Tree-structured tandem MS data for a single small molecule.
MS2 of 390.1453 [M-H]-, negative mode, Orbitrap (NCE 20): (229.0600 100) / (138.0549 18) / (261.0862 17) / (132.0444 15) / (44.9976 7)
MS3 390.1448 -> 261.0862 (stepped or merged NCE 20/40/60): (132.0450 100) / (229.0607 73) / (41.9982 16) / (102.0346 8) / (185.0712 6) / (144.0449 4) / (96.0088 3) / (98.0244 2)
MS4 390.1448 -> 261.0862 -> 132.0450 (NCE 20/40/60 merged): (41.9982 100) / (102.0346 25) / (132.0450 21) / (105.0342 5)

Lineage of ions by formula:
C22H20N3O4- -(C9H7N)-> C13H13N2O4- -(C5H7NO3)-> C8H6NO-
1. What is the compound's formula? C22H21N3O4
2. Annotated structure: COC(=O)C(Cc1c[nH]c2ccccc12)NC(=O)CN1Cc2ccccc2C1=O
